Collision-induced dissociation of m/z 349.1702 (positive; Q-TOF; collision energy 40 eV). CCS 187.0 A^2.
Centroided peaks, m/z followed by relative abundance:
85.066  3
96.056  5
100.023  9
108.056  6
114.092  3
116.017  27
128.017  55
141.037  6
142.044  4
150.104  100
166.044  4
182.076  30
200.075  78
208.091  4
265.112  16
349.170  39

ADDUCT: [M+H]+
CANDIDATE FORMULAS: C14H22F6N2O (-2.0 ppm), C17H24N4O2S (+2.7 ppm), C20H26FO2P (-7.2 ppm), C10H25FN4O8 (-7.8 ppm); 55 CHNOPSFCl formulas within 10 ppm
FORMULA: C17H24N4O2S
SMILES: O=C1C(Sc2nnc(C3CC3)n2C2CC2)CCN1C1CCOCC1
